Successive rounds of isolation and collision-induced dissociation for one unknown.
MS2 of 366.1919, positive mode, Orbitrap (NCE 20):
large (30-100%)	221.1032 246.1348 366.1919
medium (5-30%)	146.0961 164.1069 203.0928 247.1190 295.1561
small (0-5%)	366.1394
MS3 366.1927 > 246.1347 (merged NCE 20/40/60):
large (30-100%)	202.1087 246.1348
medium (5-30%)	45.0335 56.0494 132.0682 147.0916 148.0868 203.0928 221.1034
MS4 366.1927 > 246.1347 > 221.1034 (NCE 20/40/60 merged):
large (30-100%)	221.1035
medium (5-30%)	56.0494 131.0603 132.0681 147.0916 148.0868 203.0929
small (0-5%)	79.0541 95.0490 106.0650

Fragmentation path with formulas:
C20H24N5O2+ -(C8H8O)-> C12H16N5O+
ADDUCT	[M+H]+
FORMULA	C20H23N5O2
SMILES	Cc1nn(C)c(C)c1-c1cc(C(=O)N2CCOC(c3ccccc3)C2)[nH]n1
